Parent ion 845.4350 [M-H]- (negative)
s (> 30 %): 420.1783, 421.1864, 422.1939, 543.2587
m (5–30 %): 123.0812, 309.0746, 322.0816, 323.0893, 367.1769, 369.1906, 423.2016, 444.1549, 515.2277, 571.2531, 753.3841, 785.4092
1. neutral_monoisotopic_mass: 846.4415
2. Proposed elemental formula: C46H62N4O11
3. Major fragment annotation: 785.4092 C44H57N4O9-
4. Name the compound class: Macrolactams
5. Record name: rifabutin
6. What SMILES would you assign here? COC1C=COC2(C)Oc3c(C)c(O)c4c(O)c(c5c(c4c3C2=O)=NC2(CCN(CC(C)C)CC2)N=5)NC(=O)C(C)=CC=CC(C)C(O)C(C)C(O)C(C)C(OC(C)=O)C1C
7. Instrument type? Orbitrap ID-X
8. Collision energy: NCE 45%
